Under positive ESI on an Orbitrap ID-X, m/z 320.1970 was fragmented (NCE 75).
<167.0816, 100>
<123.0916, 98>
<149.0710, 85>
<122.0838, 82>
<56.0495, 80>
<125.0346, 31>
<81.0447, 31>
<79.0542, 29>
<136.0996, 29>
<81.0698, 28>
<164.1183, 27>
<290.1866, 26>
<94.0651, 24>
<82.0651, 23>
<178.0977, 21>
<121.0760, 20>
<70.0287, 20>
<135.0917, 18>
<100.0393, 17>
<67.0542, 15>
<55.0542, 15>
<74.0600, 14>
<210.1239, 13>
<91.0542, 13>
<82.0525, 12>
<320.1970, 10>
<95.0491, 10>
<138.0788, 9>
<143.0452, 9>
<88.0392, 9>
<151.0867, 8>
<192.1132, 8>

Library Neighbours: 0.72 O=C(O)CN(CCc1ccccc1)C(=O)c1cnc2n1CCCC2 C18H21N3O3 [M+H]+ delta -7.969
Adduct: [M+H]+
Candidate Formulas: C17H25N3O3 (+0.4 ppm), C15H27F2N3S (+1.1 ppm), C10H25N9OS (-1.7 ppm), C11H26N7O2P (+3.6 ppm); 8 CHNOPSFCl formulas within 5 ppm
Formula: C17H25N3O3
Fragments: 149.0710 C8H9N2O+, 123.0916 C7H11N2+, 122.0838 C7H10N2+, 81.0447 C4H5N2+, 56.0495 C3H6N+
Smiles: O=C(c1cnc2n1CCCC2)N1CCOC2(CCOCC2)CC1
